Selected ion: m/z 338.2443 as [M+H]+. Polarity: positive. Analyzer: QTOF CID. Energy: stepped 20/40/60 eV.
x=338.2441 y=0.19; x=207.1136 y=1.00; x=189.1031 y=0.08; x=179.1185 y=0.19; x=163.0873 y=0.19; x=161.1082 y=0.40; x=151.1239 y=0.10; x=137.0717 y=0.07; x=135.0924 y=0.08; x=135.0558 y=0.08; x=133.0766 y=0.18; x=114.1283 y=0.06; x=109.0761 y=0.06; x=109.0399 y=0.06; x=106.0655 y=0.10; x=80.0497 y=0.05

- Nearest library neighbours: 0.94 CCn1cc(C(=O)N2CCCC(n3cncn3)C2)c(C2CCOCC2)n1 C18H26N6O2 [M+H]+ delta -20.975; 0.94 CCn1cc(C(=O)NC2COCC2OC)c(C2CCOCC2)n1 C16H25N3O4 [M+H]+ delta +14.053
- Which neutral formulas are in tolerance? C18H31N3O3 (+1.4 ppm), C15H32FN3O4 (-2.0 ppm), C16H36NO4P (-3.5 ppm), C18H34ClF2N (+6.6 ppm), C15H35N3O3S (-8.6 ppm); 16 CHNOPSFCl formulas within 10 ppm
- Molecular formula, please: C18H31N3O3
- Report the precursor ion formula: C18H32N3O3+
- Deduced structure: CCC(NC(=O)c1cn(CC)nc1C1CCOCC1)C(O)C(C)C
- Best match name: 1-ethyl-N-(4-hydroxy-5-methylhexan-3-yl)-3-(oxan-4-yl)-1H-pyrazole-4-carboxamide
